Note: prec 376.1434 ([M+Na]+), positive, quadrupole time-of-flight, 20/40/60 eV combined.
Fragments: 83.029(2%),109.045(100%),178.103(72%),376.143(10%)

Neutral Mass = 353.1540
Precursor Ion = C20H20FN3NaO2+
Fragments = 178.103 C11H13FN+, 109.045 C7H6F+
Diagnostic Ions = 109.045 = fluorobenzyl
Formula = C20H20FN3O2
Rdbe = 12
Groups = methoxy; tertiary amine; benzene ring; aryl fluoride
Smiles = COc1ccc(-c2nc(CN(Cc3ccccc3F)C3CC3)no2)cc1
